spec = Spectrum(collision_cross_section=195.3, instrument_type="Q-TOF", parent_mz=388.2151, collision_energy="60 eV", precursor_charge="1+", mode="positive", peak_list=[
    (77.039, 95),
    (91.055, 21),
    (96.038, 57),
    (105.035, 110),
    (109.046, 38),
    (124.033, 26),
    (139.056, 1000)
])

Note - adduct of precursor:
[M+H]+
Mass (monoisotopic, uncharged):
387.2071
Fragmentation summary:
139.056 C8H8FO+; 109.046 C7H6F+; 96.038 C6H5F+
So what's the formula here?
C20H26FN5O2
Unsaturation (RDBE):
10
Functional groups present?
amide; methoxy; secondary amine; aniline nitrogen; benzene ring; pyrrolidine; pyrimidine
Propose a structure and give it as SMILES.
CNC(=O)c1nc(C)c(C)c(N2CCC(NCc3ccc(OC)c(F)c3)C2)n1
